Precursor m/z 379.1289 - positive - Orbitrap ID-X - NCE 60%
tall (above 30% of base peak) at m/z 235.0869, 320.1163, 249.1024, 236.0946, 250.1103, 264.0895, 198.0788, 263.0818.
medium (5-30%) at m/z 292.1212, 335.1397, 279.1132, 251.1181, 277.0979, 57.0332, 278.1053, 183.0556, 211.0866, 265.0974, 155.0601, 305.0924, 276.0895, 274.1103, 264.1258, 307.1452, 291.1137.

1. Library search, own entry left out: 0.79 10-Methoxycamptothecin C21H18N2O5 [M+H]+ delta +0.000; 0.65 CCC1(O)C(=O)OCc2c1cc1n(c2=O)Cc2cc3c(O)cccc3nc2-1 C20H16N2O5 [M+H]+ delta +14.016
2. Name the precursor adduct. [M+H]+
3. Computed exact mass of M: 378.1216
4. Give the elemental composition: C21H18N2O5
5. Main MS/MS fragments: 320.1163 C19H16N2O3+; 249.1024 C16H13N2O+; 235.0869 C15H11N2O+
6. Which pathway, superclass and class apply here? Alkaloids / Tryptophan alkaloids
7. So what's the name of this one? 9-Methoxycamptothecin
8. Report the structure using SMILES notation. CCC1(O)C(=O)OCc2c1cc1n(c2=O)Cc2cc3c(OC)cccc3nc2-1
9. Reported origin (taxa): Nothapodytes nimmoniana, Ophiorrhiza pumila, Mappia foetida and 2 more
